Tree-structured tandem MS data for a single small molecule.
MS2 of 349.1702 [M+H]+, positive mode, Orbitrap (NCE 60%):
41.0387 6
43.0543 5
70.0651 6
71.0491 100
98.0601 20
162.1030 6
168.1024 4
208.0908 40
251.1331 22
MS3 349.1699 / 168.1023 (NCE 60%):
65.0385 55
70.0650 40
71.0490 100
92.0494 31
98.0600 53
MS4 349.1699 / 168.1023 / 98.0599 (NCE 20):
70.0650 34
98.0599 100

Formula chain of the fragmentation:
C17H25N4O2S+, minus C8H11N3S gives C9H14NO2+, minus C4H6O gives C5H8NO+
{"formula": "C17H24N4O2S", "smiles": "CSc1nc(C2CC2)cc(N2CCN(C(=O)C3CCCO3)CC2)n1"}
